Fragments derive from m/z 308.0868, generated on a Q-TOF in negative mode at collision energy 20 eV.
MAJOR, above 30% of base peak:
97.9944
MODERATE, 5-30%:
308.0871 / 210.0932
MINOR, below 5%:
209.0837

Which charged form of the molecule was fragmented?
[M-H]-
Possible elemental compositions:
C17H15N3OS (+1.6 ppm), C12H10F3N7 (-2.9 ppm), C15H20NO2PS (-3.8 ppm), C13H15N3O6 (-6.5 ppm), C12H21FNO3PS (-7.5 ppm); 48 CHNOPSFCl formulas within 10 ppm
Which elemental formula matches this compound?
C17H15N3OS
Which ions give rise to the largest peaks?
210.0932 C14H12NO-; 209.0837 C14H11NO-; 97.9944 C3H2N2S-
Connectivity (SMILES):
O=C(Nc1ccccc1)c1ccc(CSc2ncc[nH]2)cc1
